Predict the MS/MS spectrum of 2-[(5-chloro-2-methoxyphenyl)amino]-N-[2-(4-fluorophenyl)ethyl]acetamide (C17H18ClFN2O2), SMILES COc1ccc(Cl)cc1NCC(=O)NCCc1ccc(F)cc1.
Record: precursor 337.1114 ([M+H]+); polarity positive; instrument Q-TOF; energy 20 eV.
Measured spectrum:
337.1118:168 170.0374:999 155.0135:28 140.0875:112 123.0612:52
CCS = 247.7
